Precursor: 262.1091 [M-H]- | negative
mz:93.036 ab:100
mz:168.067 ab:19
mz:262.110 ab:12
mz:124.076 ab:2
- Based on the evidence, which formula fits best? C14H17NO4
- Precursor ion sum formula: C14H16NO4-
- Translate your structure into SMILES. CC(CNC(=O)C1CC1C(=O)O)Oc1ccccc1
- Which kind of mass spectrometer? Bruker timsTOF Pro 2
- CE: 20/40/60 eV combined
- CCS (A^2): 166.2
